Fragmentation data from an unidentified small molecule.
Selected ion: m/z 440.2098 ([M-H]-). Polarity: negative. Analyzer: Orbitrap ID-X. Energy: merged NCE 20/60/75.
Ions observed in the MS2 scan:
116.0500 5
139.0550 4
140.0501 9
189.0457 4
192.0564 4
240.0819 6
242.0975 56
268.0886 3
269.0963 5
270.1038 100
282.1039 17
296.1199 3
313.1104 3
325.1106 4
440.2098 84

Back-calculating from [M-H]-, 440.2098 + 1.0073 yields a neutral mass of 441.2171 Da.
Tolerance 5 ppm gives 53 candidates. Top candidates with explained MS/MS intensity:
C15H32FN7O5S +0.2 ppm, 87%
C16H36N5O5PS -0.9 ppm, 88%
C17H29FN9O2P +1.1 ppm, 90%
C26H27N5O2 +1.4 ppm, 100%
C14H30F2N9O3P -1.5 ppm, 86%
We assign C26H27N5O2, which fits the MS/MS peaks best (+1.4 ppm; RDBE = 16).
Main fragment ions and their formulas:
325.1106 C20H13N4O-, loss of C6H13NO
313.1104 C19H13N4O-, loss of C7H13NO
282.1039 C19H12N3-, loss of C7H14N2O2
270.1038 C18H12N3-, loss of C8H14N2O2
268.0886 C18H10N3-, loss of C8H16N2O2
192.0564 C12H6N3-, loss of C14H20N2O2
Suggested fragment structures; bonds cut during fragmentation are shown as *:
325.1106 *CNC(=O)c1cc(-c2ccccc2)nc2n[nH]c(-c3ccccc3)c12
313.1104 *NC(=O)c1cc(-c2ccccc2)nc2n[nH]c(-c3ccccc3)c12
270.1038 *c1cc(-c2ccccc2)nc2n[nH]c(-c3ccccc3)c12
268.0886 *c1cc(-c2ccccc2)nc2n[nH]c(-c3ccccc3)c12
Conclusion: N-[3-(MORPHOLIN-4-YL)PROPYL]-3,6-DIPHENYL-2H-PYRAZOLO[3,4-B]PYRIDINE-4-CARBOXAMIDE, C26H27N5O2, O=C(NCCCN1CCOCC1)c1cc(-c2ccccc2)nc2n[nH]c(-c3ccccc3)c12.
